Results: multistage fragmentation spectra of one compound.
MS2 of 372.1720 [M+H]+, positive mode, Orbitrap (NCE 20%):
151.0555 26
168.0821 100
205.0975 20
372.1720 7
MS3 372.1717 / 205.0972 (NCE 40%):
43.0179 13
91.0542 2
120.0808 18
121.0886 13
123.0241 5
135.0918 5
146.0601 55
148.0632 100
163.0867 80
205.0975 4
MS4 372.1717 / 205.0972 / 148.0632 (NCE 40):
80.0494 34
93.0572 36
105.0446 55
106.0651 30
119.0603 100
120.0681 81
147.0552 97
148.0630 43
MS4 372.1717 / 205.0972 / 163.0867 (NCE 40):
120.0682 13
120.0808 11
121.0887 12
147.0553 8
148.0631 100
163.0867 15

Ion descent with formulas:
C20H23FN3O3+, minus C9H10FNO gives C11H13N2O2+, minus C2H2O gives C9H11N2O+
Formula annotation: C20H22FN3O3. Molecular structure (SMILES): c1(C)cc(NC(=O)NC2COc3ccc(F)cc3C2)cc(C)c1NC(C)=O.
